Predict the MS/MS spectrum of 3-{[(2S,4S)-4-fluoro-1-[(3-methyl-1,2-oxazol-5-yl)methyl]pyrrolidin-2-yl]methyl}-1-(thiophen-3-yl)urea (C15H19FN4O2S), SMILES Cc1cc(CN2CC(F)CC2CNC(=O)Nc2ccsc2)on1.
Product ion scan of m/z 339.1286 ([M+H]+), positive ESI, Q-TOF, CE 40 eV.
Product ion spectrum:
m/z (Th),RA
240.115,11
199.088,8
197.110,58
157.079,40
143.062,5
126.002,8
114.072,12
102.072,7
100.023,15
96.045,100
CCS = 177.3
